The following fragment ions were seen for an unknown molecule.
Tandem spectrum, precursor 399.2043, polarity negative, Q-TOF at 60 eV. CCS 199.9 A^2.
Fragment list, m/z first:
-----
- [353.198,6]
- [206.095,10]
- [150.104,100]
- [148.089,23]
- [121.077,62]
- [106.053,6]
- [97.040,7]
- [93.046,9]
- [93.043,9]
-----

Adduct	[M+HCOO]-
Fragments	150.104 C8H12N3-, 148.089 C8H10N3-, 121.077 C7H9N2-
Formula	C20H26N4O2
Rdbe	10
Smiles	O=C(C1CN(Cc2ccccc2)CCO1)N1CCC(c2c[nH]cn2)CC1
